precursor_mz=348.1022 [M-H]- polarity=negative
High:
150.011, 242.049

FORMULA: C19H16ClN5
PRECURSOR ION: C19H15ClN5-
SMILES: Cc1cc(NCc2cccnc2)n2ncc(-c3ccc(Cl)cc3)c2n1
INSTRUMENT: Orbitrap ID-X
COLLISION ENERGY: 60% (normalized)
